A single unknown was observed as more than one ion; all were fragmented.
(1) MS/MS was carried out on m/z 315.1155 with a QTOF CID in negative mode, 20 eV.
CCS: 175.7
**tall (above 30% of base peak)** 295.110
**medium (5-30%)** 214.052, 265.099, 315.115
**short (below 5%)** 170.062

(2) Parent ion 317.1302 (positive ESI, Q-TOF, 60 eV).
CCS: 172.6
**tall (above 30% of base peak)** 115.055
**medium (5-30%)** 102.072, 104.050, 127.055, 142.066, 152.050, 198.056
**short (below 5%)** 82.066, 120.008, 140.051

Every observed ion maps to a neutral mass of 316.1228 from 315.1155 as [M-H]-, 316.1229 from 317.1302 as [M+H]+.
formula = C17H17FN2O3
fragments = from the [M-H]- precursor, 295.110 C17H15N2O3-, 170.062 C11H8NO-
smiles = O=C(c1ccc(-c2ccccc2)[nH]c1=O)N1CC(F)CC1CO
